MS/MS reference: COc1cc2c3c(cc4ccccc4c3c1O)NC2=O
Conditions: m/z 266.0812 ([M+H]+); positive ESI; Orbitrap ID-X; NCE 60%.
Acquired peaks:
251.058 56 C15H9NO3+
223.063 10 C14H9NO2+
222.056 4 C14H8NO2+
206.060 4 C14H8NO+
196.052 5
195.068 76 C13H9NO+
194.060 8 C13H8NO+
168.057 14
167.073 100
166.065 3
140.062 2
